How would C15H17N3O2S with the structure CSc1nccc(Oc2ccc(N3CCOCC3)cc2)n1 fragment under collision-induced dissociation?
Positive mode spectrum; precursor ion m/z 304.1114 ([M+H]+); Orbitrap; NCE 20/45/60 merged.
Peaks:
91.054:9 105.057:10[C7H7N+] 125.015:32 132.080:15[C9H10N+] 149.023:4 160.087:4 163.099:8[C10H13NO+] 174.024:6[C9H6N2S+] 189.048:5[C10H9N2S+] 212.082:8[C12H10N3O+] 220.066:7 235.090:6 256.108:5[C14H14N3O2+] 260.085:5[C13H14N3OS+] 287.085:6[C15H15N2O2S+] 304.112:100[C15H18N3O2S+]
